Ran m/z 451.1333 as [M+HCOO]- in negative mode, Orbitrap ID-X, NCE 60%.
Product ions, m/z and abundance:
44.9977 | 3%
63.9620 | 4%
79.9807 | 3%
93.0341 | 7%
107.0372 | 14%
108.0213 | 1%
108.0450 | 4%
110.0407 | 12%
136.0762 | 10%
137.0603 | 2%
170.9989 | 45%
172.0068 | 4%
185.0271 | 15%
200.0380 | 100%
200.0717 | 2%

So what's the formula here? C20H23FN2O4S. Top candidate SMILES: C1(C(=O)Nc2ccc(F)cc2)CCN(S(=O)(=O)c2cccc(OCC)c2)CC1.
